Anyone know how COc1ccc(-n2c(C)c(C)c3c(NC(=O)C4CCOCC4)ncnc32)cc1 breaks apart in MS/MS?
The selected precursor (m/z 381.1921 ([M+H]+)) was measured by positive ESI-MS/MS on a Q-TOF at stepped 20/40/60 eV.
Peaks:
strong (>30%): 269.1402 [C15H17N4O+] 381.1934 [C21H25N4O3+]
medium (5-30%): 209.0952 225.1107 226.1215 237.0900 252.1136 [C15H14N3O+] 254.1166
weak (<5%): 161.0827 [C8H9N4+] 194.0716 199.0983 [C11H11N4+] 208.0875 [C13H10N3+] 222.0668
